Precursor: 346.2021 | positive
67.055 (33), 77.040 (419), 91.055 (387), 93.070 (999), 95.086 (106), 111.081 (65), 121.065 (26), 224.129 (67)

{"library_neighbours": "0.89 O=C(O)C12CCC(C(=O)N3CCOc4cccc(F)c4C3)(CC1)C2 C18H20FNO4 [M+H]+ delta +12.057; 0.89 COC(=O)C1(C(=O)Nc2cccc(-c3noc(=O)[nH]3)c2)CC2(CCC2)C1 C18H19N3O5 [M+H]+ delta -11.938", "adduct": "[M+H]+", "formula": "C20H27NO4", "diagnostic_ions": "77.040 = phenyl", "smiles": "Cc1cccc(C)c1OCC(C)NC(=O)C12CCC(C(=O)O)(CC1)C2", "name": "4-{[1-(2,6-dimethylphenoxy)propan-2-yl]carbamoyl}bicyclo[2.2.1]heptane-1-carboxylic acid", "instrument": "Bruker timsTOF Pro 2", "collision_energy": "60 eV", "ccs": "188.3"}
